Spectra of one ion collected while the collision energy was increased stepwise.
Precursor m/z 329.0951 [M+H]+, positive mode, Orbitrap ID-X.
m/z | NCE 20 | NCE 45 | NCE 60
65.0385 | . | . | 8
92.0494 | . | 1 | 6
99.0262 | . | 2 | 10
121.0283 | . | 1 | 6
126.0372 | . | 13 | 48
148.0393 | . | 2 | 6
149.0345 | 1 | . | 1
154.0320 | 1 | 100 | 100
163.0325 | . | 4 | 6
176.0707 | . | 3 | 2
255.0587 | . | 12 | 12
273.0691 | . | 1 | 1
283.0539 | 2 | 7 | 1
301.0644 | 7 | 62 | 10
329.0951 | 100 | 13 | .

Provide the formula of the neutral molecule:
C17H16N2O3S
Please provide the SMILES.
CCOC(=O)c1cccc(Oc2ncnc3sc(C)c(C)c23)c1
